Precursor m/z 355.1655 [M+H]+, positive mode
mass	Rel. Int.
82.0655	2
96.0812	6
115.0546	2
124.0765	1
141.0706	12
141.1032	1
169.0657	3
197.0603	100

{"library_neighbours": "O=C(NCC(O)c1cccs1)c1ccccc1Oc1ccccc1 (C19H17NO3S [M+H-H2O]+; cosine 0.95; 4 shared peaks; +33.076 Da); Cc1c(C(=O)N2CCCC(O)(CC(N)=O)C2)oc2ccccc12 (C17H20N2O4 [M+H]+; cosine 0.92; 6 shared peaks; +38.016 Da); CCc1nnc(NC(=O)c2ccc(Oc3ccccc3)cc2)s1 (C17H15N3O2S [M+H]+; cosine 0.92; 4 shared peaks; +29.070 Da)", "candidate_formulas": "C20H22N2O4 (+0.8 ppm), C21H18N6 (-3.0 ppm), C17H29ClF2OS (-3.8 ppm); 65 CHNOPSFCl formulas within 10 ppm", "formula": "C20H22N2O4", "fragments": "197.0603 C13H9O2+, 141.0706 C11H9+, 96.0812 C6H10N+", "smiles": "NC(=O)CC1(O)CCCN(C(=O)c2ccc(Oc3ccccc3)cc2)C1", "instrument": "Bruker timsTOF Pro 2", "collision_energy": "40 eV", "ccs": "189.5"}
